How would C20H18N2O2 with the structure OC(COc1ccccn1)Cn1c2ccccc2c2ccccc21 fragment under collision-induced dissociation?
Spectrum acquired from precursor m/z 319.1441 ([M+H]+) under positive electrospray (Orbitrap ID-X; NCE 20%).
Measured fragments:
152.0705:100[C8H10NO2+] 180.0809:6[C13H10N+] 206.0966:8[C15H12N+] 224.1072:4[C15H14NO+] 301.1338:21[C20H17N2O+] 319.1440:22[C20H19N2O2+]
